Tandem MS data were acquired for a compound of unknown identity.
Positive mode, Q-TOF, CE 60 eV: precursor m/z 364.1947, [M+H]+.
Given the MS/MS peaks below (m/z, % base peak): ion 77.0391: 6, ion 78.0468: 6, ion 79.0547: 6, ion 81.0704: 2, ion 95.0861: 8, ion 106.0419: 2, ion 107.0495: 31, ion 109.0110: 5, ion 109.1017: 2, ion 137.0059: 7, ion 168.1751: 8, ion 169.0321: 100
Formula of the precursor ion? C20H30NO3S+. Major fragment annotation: 169.0321 C8H9O2S+; 168.1751 C11H22N+; 107.0495 C7H7O+. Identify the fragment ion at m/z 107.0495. C7H7O+. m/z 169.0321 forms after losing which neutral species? C12H21NO. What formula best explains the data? C20H29NO3S. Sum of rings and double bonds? 7. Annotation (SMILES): C1CN(C(=O)Cc2ccccc2S(C)(=O)=O)CC2(CCCCC2)C1C.
